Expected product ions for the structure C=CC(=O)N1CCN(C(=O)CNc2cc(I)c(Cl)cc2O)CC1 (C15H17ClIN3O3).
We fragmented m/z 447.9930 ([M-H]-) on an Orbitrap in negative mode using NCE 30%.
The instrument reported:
mz <- c(126.9049, 179.9855, 266.8943, 279.9022, 279.9365, 307.8968, 447.9911)
i <- c(100, 40, 19, 34, 2, 68, 14)
assignment <- c("I-", "C8H3ClNO2-", "C6H3ClINO-", "C7H4ClINO-", NA, "C8H4ClINO2-", "C15H16ClIN3O3-")
